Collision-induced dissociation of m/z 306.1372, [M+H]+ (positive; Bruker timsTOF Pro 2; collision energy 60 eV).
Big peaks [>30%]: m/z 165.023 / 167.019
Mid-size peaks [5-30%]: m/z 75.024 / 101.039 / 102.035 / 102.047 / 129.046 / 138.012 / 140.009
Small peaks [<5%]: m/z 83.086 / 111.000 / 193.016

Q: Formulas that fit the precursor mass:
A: C16H20ClN3O (+1.4 ppm), C15H20N3O2P (+2.0 ppm), C13H21ClFN3O2 (-2.3 ppm), C15H25Cl2NO (-4.6 ppm); 31 CHNOPSFCl formulas within 10 ppm
Q: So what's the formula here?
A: C16H20ClN3O
Q: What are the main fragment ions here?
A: 193.016 C9H6ClN2O+, 165.023 C8H6ClN2+, 102.035 C7H4N+
Q: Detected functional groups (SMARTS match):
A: amide; benzene ring; pyrazole; aryl chloride
Q: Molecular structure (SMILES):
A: N(C)(C(=O)Cc1n[nH]c2c(Cl)cccc12)C1CCCCC1
